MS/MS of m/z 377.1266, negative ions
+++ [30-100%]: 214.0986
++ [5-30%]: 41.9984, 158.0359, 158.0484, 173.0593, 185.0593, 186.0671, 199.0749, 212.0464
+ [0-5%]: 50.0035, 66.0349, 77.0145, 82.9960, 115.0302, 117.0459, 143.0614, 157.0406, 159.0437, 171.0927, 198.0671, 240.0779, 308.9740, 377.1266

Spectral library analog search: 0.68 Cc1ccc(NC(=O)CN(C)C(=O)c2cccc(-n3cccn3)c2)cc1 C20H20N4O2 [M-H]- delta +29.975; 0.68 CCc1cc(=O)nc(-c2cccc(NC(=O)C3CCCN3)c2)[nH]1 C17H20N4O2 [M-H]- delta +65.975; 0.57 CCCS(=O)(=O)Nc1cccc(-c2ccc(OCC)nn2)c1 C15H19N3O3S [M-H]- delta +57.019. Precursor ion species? [M-H]-. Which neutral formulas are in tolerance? C16H27Cl2F3O2 (-0.4 ppm), C15H21F3N4O2S (+0.4 ppm), C19H23ClN2O4 (-2.0 ppm), C20H18N4O4 (+2.8 ppm), C11H28FN4O3PS2 (+3.8 ppm); 59 CHNOPSFCl formulas within 5 ppm. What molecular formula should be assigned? C20H18N4O4. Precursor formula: C20H17N4O4-. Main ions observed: 214.0986 C12H12N3O-; 199.0749 C11H9N3O-; 185.0593 C10H7N3O-. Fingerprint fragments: 41.9984 = cyanate. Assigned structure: O=C(Nc1ccc2c(c1)OCO2)Nc1ccc2nc3n(c(=O)c2c1)CCCC3. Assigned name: 3-(2H-1,3-BENZODIOXOL-5-YL)-1-{11-OXO-6H,7H,8H,9H,11H-PYRIDO[2,1-B]QUINAZOLIN-2-YL}UREA. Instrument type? Orbitrap ID-X, MSn scans merged into one pseudo-MS2. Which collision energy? NCE 15/20/40/60 merged.
